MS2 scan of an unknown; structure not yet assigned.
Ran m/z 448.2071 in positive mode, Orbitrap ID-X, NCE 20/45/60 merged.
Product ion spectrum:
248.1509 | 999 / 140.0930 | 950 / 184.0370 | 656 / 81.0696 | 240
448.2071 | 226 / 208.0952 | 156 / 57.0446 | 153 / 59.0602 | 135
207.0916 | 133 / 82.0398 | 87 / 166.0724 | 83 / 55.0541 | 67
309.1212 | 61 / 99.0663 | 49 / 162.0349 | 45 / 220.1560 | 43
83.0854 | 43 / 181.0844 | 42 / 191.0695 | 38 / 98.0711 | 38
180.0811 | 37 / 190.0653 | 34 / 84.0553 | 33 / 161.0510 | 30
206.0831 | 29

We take [M+H]+, so the intact neutral weighs 448.2071 - 1.0073 = 447.1998 Da.
Of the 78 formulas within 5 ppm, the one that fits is C21H24F3N7O (+0.9 ppm, RDBE 12).
Main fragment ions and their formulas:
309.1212 C16H16F3N2O+, loss of C5H9N5
248.1509 C12H18N5O+, loss of C9H7F3N2
207.0916 C14H11N2+, loss of C7H14F3N5O
184.0370 C9H5F3N+, loss of C12H20N6O
140.0930 C5H10N5+, loss of C16H15F3N2O
81.0696 C6H9+, loss of C15H16F3N7O
55.0541 C4H7+, loss of C17H18F3N7O
For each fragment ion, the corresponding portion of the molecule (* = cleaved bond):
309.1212 *C1CCCC(C(=O)NCc2ccc(C#N)cc2C(F)(F)F)C1
248.1509 *C(=O)C1CCCC(Nc2nc(C)nc(NC)n2)C1
184.0370 *Cc1ccc(C#N)cc1C(F)(F)F
140.0930 *Nc1nc(C)nc(NC)n1
Solution: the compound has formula C21H24F3N7O and SMILES CNc1nc(C)nc(NC2CCCC(C(=O)NCc3ccc(C#N)cc3C(F)(F)F)C2)n1.
Similar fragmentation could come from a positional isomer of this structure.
